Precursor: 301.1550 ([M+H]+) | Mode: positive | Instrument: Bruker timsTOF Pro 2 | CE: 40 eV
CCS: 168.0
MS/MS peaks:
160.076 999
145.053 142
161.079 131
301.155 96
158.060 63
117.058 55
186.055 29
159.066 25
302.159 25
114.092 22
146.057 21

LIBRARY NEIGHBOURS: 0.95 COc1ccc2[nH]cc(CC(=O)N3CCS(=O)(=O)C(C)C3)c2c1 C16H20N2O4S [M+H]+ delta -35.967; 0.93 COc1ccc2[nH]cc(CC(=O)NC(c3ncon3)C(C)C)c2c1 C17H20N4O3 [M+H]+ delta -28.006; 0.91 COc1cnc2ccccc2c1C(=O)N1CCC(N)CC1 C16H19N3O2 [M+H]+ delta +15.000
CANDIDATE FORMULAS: C17H20N2O3 (+1.1 ppm), C15H22F2N2S (+1.8 ppm), C12H21ClN6O (+4.0 ppm); 32 CHNOPSFCl formulas within 10 ppm
FORMULA: C17H20N2O3
FRAGMENTS: 160.076 C10H10NO+, 158.060 C10H8NO+, 145.053 C9H7NO+, 117.058 C8H7N+
SMILES: COc1cnc2ccccc2c1C(=O)N1CCOCCC1C
